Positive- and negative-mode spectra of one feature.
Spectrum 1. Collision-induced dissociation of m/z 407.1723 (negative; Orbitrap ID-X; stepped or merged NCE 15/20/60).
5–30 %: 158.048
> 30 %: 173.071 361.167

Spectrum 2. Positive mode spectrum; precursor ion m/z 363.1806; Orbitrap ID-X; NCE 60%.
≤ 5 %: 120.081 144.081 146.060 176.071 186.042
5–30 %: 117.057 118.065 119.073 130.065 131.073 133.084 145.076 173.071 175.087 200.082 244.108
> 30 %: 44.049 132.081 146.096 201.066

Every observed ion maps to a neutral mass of 362.1741 from 407.1723 as [M+HCOO]-, 362.1733 from 363.1806 as [M+H]+.
{"formula": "C21H22N4O2", "fragments": "from the [M+H]+ precursor, 244.108 C13H14N3O2+, 201.066 C11H9N2O2+, 146.096 C10H12N+, 132.081 C9H10N+, 44.049 C2H6N+", "smiles": "Cn1c(=O)ccc2ccc(NC(=O)NCCN3CCc4ccccc43)cc21"}
